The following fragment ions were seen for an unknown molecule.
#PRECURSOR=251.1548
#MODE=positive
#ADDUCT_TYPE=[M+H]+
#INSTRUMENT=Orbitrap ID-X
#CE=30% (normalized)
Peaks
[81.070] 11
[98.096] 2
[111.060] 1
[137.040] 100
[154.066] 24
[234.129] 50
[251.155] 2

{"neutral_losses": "H3N (ammonia) to 234.129", "formula": "C14H19FN2O", "smiles": "Cc1cc(F)cc(C(=O)NC2CCCC2CN)c1"}
